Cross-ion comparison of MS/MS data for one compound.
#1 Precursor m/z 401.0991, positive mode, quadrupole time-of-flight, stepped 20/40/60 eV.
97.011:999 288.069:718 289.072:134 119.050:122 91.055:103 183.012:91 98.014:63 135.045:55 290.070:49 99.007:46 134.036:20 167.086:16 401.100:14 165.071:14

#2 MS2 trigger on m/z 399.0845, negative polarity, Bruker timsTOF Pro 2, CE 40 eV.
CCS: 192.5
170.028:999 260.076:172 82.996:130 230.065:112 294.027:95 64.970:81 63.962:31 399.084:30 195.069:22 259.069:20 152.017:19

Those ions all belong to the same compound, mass 400.0918 from 401.0991 as [M+H]+; 400.0918 from 399.0845 as [M-H]-.
Give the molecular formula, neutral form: C20H20N2O3S2
Annotated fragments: from the [M-H]- precursor, 294.027 C13H12NO3S2-; 260.076 C14H14NO2S-; 230.065 C13H12NOS-; 170.028 C7H8NO2S-; 82.996 C4H3S-
Compound: 5-(benzylsulfamoyl)-2-methyl-N-[(thiophen-2-yl)methyl]benzamide
Inferred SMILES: Cc1ccc(S(=O)(=O)NCc2ccccc2)cc1C(=O)NCc1cccs1
